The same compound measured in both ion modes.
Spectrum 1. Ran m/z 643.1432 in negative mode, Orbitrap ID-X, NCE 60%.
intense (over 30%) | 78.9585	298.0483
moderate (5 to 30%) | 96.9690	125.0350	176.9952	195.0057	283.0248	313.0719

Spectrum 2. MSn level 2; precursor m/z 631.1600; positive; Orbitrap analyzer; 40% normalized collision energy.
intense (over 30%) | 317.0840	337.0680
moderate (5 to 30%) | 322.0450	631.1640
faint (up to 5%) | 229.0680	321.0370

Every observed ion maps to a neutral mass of 608.1738 from 643.1432 as [M+Cl]-; 608.1708 from 631.1600 as [M+Na]+.
Write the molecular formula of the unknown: C28H32O15
Major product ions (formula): from the [M+Na]+ precursor, 337.0680 C17H14NaO6+, 322.0450 C16H11NaO6+, 317.0840 C11H18NaO9+
From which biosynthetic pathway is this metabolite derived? Shikimates and Phenylpropanoids; Isoflavonoids
Candidate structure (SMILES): COc1ccc(-c2coc3cc(OC4OC(COC5OCC(O)C(O)C5O)C(O)C(O)C4O)c(OC)c(O)c3c2=O)cc1
Compound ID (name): Kakkalide
Natural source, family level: Fabaceae
